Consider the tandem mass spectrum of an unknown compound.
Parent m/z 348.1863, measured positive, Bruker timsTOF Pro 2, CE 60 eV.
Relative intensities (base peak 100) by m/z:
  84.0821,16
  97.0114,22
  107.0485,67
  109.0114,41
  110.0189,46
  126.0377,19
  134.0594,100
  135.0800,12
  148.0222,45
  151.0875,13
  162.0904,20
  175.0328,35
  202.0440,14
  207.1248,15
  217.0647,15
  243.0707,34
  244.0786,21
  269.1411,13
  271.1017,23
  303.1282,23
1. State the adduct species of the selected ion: [M+H]+
2. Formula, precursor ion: C17H26N5OS+
3. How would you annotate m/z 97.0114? C5H5S+
4. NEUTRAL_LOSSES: C2H7N (dimethylamine or ethylamine) to 303.1282
5. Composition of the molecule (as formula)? C17H25N5OS
6. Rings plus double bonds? 8
7. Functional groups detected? alcohol, tertiary amine, aniline nitrogen, pyrrolidine, thiophene, pyrimidine
8. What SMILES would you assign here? CN(C)C(CNc1cc(N2CCCC2CO)ncn1)c1cccs1
